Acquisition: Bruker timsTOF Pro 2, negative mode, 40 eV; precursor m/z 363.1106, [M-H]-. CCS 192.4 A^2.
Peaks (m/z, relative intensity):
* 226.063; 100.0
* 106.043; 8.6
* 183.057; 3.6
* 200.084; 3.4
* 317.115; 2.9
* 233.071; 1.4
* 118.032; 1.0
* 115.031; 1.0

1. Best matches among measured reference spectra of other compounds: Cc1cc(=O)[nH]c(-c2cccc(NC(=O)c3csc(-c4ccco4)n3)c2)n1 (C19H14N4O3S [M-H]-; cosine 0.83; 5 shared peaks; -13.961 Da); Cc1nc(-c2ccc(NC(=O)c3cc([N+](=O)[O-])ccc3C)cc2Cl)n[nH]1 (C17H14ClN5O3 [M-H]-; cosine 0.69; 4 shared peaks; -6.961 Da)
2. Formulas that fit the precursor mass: C10H25ClN4O6S (-1.3 ppm), C19H16N4O4 (+2.0 ppm), C13H23F3O6S (+3.1 ppm), C16H26ClFN2S2 (-8.6 ppm); 114 CHNOPSFCl formulas within 10 ppm
3. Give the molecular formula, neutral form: C19H16N4O4
4. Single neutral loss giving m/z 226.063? C7H7NO2
5. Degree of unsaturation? 14
6. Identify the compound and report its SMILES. c1c(C)nc(-c2cccc(NC(=O)c3cccc(C)c3[N+](=O)[O-])c2)[nH]c1=O
7. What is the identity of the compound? 3-methyl-N-[3-(4-methyl-6-oxo-1,6-dihydropyrimidin-2-yl)phenyl]-2-nitrobenzamide
